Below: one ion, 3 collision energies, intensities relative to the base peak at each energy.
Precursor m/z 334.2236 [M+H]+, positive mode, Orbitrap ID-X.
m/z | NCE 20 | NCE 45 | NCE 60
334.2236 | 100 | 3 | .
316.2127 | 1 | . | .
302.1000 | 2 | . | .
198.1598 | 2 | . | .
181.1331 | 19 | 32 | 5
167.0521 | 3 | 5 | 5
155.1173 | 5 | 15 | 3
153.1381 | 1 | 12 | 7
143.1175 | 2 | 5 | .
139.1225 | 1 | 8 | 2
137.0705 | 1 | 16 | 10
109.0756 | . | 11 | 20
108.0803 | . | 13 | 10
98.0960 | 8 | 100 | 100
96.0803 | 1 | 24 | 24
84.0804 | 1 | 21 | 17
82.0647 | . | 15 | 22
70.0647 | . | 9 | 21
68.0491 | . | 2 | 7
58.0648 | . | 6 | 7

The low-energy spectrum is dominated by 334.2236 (C17H28N5O2+), the high-energy spectrum by 98.0960 (C6H12N+).
1. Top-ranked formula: C17H27N5O2
2. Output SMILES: O=C(Cc1cc(C)nn1C)NC1CN(C2CCCN(CC)C2=O)C1
